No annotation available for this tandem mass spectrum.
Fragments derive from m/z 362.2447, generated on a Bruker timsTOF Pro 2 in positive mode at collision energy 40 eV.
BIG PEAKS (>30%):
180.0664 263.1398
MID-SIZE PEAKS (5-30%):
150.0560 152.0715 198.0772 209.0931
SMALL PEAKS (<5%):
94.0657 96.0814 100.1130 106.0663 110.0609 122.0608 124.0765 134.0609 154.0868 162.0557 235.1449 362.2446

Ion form [M+H]+; neutral M computed as 362.2447 - 1.0073 = 361.2374.
Mass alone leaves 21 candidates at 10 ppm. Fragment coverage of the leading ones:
C20H31N3O3 +2.4 ppm, 96%
C15H32ClN7O +4.8 ppm, 94%
C14H32N7O2P +5.3 ppm, 91%
Equal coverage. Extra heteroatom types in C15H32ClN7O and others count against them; C20H31N3O3 stands (+2.4 ppm, RDBE 7).
So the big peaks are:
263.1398 C14H19N2O3+, loss of C6H13N
209.0931 C10H13N2O3+, loss of C10H19N
180.0664 C9H10NO3+, loss of C11H22N2
162.0557 C9H8NO2+, loss of C11H24N2O
152.0715 C8H10NO2+, loss of C12H22N2O
150.0560 C8H8NO2+, loss of C12H24N2O
So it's CC1CCC(C)N1C1CCCN(C(=O)c2coc(C3CCOCC3)n2)C1, which fits C20H31N3O3.
